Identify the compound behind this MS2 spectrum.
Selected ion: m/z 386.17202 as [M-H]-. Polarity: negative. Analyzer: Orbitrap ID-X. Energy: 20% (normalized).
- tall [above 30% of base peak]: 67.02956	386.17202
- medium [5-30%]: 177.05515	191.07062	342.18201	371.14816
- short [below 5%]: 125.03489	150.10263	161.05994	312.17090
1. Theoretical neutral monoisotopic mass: 387.1794
2. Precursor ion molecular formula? C20H24N3O5-
3. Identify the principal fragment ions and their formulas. 342.18201 C19H24N3O3-, 191.07062 C11H11O3-, 67.02956 C3H3N2-
4. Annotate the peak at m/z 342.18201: C19H24N3O3-
5. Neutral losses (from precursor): CO2 (carbon dioxide) to 342.18201
6. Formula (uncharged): C20H25N3O5
7. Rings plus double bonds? 10
8. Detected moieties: carboxylic acid; amide; methoxy; benzene ring; piperidine; pyrazole
9. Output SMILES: COc1cccc(CCC(=O)N2CCC(n3cc(C(=O)O)cn3)CC2)c1OC
